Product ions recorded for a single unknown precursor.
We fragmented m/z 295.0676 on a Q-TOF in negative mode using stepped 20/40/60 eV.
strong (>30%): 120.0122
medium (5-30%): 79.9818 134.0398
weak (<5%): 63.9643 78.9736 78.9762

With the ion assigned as [M-H]-, the free molecule has mass 295.0676 + 1.0073 = 296.0749.
Mass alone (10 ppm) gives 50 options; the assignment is C12H13FN4O2S, error +1.9 ppm, RDBE 8.
With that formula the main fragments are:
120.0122 C3H6NO2S-, loss of C9H6FN3
79.9818 H2NO2S-, loss of C12H10FN3
78.9736 HNO2S-, loss of C12H11FN3
63.9643 O2S-, loss of C12H12FN4
Substructure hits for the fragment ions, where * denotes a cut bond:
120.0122 *NS(=O)(=O)C1CC1
79.9818 *NS(*)(=O)=O
78.9736 *NS(*)(=O)=O
The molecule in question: N-{[1-(4-fluorophenyl)-1H-1,2,3-triazol-4-yl]methyl}cyclopropanesulfonamide (C12H13FN4O2S), SMILES c1(F)ccc(-n2cc(CNS(=O)(=O)C3CC3)nn2)cc1.
